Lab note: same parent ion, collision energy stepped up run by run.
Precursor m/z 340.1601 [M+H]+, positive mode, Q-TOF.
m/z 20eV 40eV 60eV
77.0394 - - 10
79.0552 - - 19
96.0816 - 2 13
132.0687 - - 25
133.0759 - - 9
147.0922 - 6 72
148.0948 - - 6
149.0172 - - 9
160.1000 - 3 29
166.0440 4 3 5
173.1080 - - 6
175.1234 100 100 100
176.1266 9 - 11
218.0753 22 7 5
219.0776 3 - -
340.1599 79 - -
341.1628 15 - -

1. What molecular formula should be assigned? C18H21N5S
2. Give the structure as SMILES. Cc1csc2ncnc(N3CCCC3c3nc4c([nH]3)CCCC4)c12
3. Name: 2-(1-{5-methylthieno[2,3-d]pyrimidin-4-yl}pyrrolidin-2-yl)-4,5,6,7-tetrahydro-1H-1,3-benzodiazole
